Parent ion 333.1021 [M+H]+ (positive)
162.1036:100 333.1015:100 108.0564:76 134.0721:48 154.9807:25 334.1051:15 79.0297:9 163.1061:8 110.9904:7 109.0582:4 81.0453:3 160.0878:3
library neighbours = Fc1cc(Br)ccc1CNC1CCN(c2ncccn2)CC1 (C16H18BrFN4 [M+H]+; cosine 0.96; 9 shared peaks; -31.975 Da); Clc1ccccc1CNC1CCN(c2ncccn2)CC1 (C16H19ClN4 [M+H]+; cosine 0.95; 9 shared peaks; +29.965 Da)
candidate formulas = C15H16N4O3S (+1.5 ppm), C11H15F2N6O2P (-4.2 ppm), C22H17ClO (-5.9 ppm), C11H12N10OS (+9.6 ppm); 79 CHNOPSFCl formulas within 10 ppm
formula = C15H16N4O3S
rdbe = 10
smiles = O=C(O)c1ccc(C(=O)NC2CCN(c3ncccn3)CC2)s1
instrument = Bruker timsTOF Pro 2
collision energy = stepped 20/40/60 eV
ccs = 178.4
